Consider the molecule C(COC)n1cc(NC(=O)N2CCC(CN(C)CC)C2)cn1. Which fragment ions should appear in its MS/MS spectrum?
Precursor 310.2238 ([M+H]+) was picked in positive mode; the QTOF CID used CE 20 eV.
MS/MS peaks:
<peaks>
[72.0811, 61] <C4H10N+>
[84.0808, 40] <C5H10N+>
[143.1551, 795] <C8H19N2+>
[168.0774, 999] <C7H10N3O2+>
[169.1343, 629] <C9H17N2O+>
[251.1514, 34] <C12H19N4O2+>
[310.2241, 662] <C15H28N5O2+>
</peaks>
CCS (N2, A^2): 175.9
